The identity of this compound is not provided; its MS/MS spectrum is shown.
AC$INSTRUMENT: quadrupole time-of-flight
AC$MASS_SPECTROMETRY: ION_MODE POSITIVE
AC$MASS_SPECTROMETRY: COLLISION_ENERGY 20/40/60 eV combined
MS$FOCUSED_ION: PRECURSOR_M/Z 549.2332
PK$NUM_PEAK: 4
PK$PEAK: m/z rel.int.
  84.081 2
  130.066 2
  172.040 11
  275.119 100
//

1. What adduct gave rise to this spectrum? [2M+H]+
2. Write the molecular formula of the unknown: C15H15FN2O2
3. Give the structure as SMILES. C1CCN(C(=O)c2c[nH]c(=O)c3ccccc23)CC1F
